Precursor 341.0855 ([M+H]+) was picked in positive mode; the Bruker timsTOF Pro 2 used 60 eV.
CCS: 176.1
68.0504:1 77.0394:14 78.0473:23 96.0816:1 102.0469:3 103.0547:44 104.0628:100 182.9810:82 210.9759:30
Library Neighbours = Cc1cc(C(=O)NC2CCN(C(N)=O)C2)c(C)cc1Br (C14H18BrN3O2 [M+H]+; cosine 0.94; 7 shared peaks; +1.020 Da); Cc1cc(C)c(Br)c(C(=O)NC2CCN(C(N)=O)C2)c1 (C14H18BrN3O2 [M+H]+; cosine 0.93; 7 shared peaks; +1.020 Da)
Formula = C15H21BrN2O2
Groups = amide; secondary amine; benzene ring; aryl bromide
Smiles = Cc1cc(C(=O)NCC2CNCCCO2)c(C)cc1Br
Name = 4-bromo-2,5-dimethyl-N-[(1,4-oxazepan-2-yl)methyl]benzamide
